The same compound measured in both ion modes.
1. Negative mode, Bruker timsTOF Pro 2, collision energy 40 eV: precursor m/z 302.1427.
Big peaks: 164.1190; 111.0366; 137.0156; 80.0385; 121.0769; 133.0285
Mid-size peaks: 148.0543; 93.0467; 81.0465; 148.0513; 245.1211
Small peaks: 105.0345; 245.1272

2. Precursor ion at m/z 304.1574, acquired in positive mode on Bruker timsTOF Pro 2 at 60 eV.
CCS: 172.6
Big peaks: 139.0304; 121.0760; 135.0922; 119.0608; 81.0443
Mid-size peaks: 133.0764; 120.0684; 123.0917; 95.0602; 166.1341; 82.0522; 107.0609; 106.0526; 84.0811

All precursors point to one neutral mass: 303.1500 from 302.1427 as [M-H]-, 303.1501 from 304.1574 as [M+H]+.
Q: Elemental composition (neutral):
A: C15H18FN5O
Q: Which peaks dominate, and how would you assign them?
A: from the [M+H]+ precursor, 139.0304 C6H4FN2O+, 135.0922 C8H11N2+, 121.0760 C7H9N2+, 119.0608 C7H7N2+, 81.0443 C4H5N2+
Q: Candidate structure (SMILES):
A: CN(CC1CCc2nccn2C1)C(=O)Nc1ccncc1F
Q: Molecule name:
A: 1-(3-fluoropyridin-4-yl)-3-({5H,6H,7H,8H-imidazo[1,2-a]pyridin-6-yl}methyl)-3-methylurea
